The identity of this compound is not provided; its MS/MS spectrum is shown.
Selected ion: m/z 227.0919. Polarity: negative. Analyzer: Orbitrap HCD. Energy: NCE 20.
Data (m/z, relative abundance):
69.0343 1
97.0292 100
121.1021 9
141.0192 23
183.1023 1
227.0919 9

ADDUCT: [M-H]-
FORMULA: C11H16O5
GROUPS: carboxylic acid, lactone, alcohol
NAME: Aspertamarinoic acid
SMILES: CCCCC(O)C1OC(=O)C(C)=C1C(=O)O
